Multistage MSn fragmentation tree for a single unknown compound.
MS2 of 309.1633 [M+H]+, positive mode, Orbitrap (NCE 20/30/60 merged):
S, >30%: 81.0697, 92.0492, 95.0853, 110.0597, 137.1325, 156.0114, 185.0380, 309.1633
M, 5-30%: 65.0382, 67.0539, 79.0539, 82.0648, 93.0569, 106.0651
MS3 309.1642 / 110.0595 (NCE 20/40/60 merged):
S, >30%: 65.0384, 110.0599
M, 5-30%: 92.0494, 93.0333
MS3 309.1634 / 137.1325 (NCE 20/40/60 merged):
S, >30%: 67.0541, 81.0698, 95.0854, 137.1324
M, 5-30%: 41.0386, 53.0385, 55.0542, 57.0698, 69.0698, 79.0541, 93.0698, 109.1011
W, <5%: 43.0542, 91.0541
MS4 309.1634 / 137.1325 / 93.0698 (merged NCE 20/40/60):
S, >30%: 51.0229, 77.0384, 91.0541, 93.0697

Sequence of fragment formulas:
C16H25N2O2S+, minus C6H8N2O2S gives C10H17+, minus C3H8 gives C7H9+
- Formula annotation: C16H24N2O2S
- Class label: Benzene and substituted derivatives / Benzenesulfonamides
- Annotated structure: CC1(C)CC2CC(C)(CN2S(=O)(=O)c2cccc(N)c2)C1
